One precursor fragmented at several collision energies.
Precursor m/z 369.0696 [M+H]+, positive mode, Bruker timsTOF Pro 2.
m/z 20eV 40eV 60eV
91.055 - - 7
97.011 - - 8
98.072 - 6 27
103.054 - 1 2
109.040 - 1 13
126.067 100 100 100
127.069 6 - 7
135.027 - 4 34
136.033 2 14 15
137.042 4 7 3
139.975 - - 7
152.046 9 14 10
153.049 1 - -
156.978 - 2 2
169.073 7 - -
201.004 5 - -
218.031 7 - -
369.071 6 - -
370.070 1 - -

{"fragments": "152.046 C6H6N3O2+, 135.027 C8H7S+, 126.067 C5H8N3O+, 109.040 C5H5N2O+, 98.072 C4H8N3+", "formula": "C14H16N4O4S2", "smiles": "CC1CC(NC(=O)Nc2nccn(C)c2=O)c2ccsc2S1(=O)=O"}
